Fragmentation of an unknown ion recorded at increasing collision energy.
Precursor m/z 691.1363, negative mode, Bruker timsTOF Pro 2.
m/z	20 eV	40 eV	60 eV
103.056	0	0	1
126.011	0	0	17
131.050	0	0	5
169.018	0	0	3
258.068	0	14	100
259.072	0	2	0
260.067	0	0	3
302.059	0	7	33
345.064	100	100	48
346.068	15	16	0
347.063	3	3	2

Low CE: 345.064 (C17H14ClN2O4-) most intense. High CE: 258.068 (C15H13ClNO-) most intense.
Q: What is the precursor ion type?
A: [2M-H]-
Q: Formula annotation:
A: C17H15ClN2O4
Q: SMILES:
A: c1(NC(=O)CCc2ccc(C(=O)O)cc2)ccc(Cl)c(C(N)=O)c1
